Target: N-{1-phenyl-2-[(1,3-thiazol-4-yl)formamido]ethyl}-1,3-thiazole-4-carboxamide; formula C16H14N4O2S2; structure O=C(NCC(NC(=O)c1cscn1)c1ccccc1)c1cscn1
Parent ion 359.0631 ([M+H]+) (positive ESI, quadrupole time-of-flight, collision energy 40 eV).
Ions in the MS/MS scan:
83.992;3 [C3H2NS+]  103.055;2 [C8H7+]  111.986;100 [C4H2NOS+]  213.049;15 [C12H9N2S+]  231.060;6 [C12H11N2OS+]
CCS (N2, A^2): 182.6
